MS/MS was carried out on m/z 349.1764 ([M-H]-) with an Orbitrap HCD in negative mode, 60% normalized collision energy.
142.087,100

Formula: C18H26N2O5
Fragments: 142.087 C7H12NO2-
Smiles: COc1cccc(C(CNC(=O)N2CCC(C)(C(=O)O)CC2)OC)c1
